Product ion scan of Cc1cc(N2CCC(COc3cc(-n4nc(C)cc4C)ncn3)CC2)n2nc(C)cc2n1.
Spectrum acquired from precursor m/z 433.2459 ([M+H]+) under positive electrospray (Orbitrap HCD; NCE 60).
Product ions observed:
243.160 100 C14H19N4+
216.149 24
213.113 16 C12H13N4+
202.134 13 C12H16N3+
187.110 21 C11H13N3+
175.098 75 C9H11N4+
173.095 22 C10H11N3+
163.098 12 C8H11N4+
148.087 20 C8H10N3+
122.071 19
107.060 13 C6H7N2+
96.080 36 C6H10N+
